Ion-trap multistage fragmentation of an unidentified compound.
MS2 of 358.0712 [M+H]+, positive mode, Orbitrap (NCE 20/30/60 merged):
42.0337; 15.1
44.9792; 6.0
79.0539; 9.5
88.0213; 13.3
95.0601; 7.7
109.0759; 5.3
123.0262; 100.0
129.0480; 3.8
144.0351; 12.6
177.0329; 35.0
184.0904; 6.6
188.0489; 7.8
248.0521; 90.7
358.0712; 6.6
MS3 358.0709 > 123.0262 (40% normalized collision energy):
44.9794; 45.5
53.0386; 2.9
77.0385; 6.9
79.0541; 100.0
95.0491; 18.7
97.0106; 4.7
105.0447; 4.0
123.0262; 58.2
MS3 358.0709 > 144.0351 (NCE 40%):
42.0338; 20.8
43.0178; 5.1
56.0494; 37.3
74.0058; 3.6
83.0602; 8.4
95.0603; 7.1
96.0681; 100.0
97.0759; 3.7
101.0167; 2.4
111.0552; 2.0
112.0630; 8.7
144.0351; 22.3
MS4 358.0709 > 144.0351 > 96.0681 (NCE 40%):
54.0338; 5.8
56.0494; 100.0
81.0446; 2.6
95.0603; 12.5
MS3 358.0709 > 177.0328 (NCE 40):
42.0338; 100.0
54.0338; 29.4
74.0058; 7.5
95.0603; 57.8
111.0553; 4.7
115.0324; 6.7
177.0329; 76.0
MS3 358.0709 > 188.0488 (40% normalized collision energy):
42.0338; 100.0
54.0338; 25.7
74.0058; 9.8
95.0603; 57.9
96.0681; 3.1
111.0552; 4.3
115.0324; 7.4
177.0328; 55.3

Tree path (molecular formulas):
C14H20N3O2S3+ -(C7H13N3O2S2)-> C7H7S+
C14H20N3O2S3+ -(C8H10S2)-> C6H10N3O2S+
Formula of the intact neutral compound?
C14H19N3O2S3
Tentative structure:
Cc1nc(S(=O)(=O)N2CCSC(c3cccs3)CC2)cn1C
